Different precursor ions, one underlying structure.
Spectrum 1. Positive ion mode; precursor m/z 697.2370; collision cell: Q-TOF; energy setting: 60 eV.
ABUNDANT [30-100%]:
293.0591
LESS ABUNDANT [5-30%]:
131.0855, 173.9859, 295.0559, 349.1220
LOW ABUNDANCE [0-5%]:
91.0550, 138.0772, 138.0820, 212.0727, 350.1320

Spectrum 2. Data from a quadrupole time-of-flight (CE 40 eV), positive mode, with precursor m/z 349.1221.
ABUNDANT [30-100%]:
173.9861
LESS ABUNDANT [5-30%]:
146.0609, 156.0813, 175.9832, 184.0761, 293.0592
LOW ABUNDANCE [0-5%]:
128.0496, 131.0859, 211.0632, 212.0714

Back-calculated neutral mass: 348.1149 from 697.2370 as [2M+H]+, 348.1148 from 349.1221 as [M+H]+.
Determine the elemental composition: C17H20N2O4S. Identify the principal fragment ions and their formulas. from the [M+H]+ precursor, 184.0761 C12H10NO+; 173.9861 C5H4NO4S+; 156.0813 C11H10N+; 146.0609 C9H8NO+; 128.0496 C9H6N+. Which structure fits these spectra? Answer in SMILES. c1c(C(C)(C)C)ccc2c1CCN2C(=O)c1coc(S(N)(=O)=O)c1.
